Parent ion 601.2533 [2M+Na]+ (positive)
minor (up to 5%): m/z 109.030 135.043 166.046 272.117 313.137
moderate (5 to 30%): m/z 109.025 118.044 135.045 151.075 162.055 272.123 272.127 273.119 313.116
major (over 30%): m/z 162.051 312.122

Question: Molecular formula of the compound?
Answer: C16H19NO4
Question: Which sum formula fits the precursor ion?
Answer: C32H38N2NaO8+
Question: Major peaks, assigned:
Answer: 312.122 C16H19NNaO4+; 162.055 C9H8NO2+; 151.075 C9H11O2+
Question: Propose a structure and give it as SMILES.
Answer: COc1ccc(C(CO)N(C)C(=O)c2occc2C)cc1
Question: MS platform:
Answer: Bruker timsTOF Pro 2
Question: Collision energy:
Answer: 60 eV
Question: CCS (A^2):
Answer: 245.8
